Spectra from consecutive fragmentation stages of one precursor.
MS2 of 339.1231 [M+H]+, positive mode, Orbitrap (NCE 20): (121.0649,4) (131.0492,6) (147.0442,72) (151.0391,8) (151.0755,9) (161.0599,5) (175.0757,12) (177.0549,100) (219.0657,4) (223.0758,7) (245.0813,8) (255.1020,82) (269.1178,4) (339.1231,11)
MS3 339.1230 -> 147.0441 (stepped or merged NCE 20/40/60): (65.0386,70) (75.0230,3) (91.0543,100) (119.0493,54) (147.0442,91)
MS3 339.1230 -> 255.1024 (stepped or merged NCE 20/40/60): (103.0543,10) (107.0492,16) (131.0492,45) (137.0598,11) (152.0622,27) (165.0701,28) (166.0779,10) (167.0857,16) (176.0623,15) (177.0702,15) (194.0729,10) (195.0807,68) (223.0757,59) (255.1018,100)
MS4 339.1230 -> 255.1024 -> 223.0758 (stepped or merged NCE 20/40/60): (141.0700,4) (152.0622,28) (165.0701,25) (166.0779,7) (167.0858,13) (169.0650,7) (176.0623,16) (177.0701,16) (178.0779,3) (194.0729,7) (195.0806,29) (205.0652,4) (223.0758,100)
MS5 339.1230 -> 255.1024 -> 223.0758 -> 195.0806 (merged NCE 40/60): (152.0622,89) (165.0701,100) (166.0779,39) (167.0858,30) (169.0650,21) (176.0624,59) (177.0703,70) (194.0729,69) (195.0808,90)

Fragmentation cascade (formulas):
C20H19O5+ -(C11H12O3)-> C9H7O2+
FORMULA: C20H18O5
NP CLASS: Shikimates and Phenylpropanoids; Diarylheptanoids; Linear diarylheptanoids
SMILES: C(=Cc1ccc(O)c(OC)c1)C(=O)CC(=O)C=Cc1ccc(O)cc1
NAME: Demethoxycurcumin
